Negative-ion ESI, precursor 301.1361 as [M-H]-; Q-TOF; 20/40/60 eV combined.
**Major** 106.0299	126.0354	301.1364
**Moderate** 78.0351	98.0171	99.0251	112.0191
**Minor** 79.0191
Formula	C17H19FN2O2
Smiles	CCc1ccc(C(C)NC(=O)Cn2cc(F)ccc2=O)cc1
